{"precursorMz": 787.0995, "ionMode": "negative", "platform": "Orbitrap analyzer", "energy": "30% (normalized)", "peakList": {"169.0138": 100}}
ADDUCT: [M-H]-
FORMULA: C34H28O22
PRECURSOR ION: C34H27O22-
DIAGNOSTIC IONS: 169.0138 = gallate
CLASS: Tannins
SMILES: O=C(OCC1OC(OC(=O)c2cc(O)c(O)c(O)c2)C(O)C(OC(=O)c2cc(O)c(O)c(O)c2)C1OC(=O)c1cc(O)c(O)c(O)c1)c1cc(O)c(O)c(O)c1
NAME: 1,3,4,6-Tetragalloylglucose
